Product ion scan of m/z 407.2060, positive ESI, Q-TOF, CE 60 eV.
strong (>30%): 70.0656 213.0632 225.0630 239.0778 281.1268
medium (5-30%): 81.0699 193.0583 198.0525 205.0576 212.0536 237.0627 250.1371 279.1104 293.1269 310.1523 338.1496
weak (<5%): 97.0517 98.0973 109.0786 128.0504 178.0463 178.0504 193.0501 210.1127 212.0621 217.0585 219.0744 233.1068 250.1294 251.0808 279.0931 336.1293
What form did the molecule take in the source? [M+H]+. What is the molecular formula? C21H25F3N4O. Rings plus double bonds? 10. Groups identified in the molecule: amide, secondary amine, aniline nitrogen, benzene ring, pyridine, piperidine, pyrrolidine. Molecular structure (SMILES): O=C(NCC1CCCN(c2cc(C(F)(F)F)nc3ccccc23)C1)C1CCCN1.
